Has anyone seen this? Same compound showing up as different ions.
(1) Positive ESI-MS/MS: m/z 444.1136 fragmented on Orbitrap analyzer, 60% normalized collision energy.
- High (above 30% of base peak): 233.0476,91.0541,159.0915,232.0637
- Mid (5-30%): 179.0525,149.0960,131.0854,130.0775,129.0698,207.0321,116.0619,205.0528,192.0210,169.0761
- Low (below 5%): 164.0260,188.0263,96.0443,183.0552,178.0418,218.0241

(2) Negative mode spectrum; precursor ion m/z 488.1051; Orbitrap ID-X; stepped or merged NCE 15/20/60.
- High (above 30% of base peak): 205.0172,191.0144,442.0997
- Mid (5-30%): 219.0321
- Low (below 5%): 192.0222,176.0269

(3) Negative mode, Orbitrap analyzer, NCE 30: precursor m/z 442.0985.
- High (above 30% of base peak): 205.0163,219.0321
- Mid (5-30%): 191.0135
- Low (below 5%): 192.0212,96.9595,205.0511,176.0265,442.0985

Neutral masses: 443.1063 from 444.1136 as [M+H]+; 443.1069 from 488.1051 as [M+HCOO]-; 443.1058 from 442.0985 as [M-H]-.
formula: C22H22ClN3O3S
fragments: from the [M+HCOO]- precursor, 442.0997 C22H21ClN3O3S-; 219.0321 C11H8ClN2O-; 205.0172 C10H6ClN2O-
smiles: O=c1ccc(-c2ccc(Cl)cc2)nn1CCNS(=O)(=O)c1ccc2c(c1)CCCC2
